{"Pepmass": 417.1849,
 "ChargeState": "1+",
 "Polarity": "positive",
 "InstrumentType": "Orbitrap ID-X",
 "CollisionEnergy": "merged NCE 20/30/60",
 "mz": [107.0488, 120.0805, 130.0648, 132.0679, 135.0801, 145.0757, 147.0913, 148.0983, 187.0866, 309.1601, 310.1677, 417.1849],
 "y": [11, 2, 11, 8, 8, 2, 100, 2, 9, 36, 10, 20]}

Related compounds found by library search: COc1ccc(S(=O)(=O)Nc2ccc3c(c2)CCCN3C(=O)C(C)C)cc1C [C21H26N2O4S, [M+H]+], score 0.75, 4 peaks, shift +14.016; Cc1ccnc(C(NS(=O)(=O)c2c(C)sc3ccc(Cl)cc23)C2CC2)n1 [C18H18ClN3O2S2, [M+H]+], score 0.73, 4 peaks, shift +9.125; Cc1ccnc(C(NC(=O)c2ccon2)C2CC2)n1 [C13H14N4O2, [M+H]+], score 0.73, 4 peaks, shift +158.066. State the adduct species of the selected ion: [M+H]+. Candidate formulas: C22H28N2O4S (+1.6 ppm), C20H30F2N2OS2 (+2.1 ppm), C20H33O5PS (-2.4 ppm), C12H29FN8O3S2 (-2.8 ppm); 70 CHNOPSFCl formulas within 5 ppm. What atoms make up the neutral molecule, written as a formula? C22H28N2O4S. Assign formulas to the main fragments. 310.1677 C19H22N2O2+; 309.1601 C19H21N2O2+; 147.0913 C9H11N2+; 130.0648 C9H8N+; 107.0488 C7H7O+. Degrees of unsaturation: 10. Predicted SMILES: C(CC)S(=O)(=O)N1CCCc2cc(NC(=O)Cc3ccc(OCC)cc3)ccc21.
